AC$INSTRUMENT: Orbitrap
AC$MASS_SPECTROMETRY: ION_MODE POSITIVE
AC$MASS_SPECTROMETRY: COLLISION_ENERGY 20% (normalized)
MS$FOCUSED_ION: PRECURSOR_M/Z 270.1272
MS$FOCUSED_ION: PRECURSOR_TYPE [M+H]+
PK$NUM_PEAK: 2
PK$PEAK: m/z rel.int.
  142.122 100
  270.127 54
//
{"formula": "C12H19N3O2S", "fragments": "142.122 C8H16NO+", "smiles": "c1(NC(=O)C(C)N2CCC(CO)CC2)nccs1"}
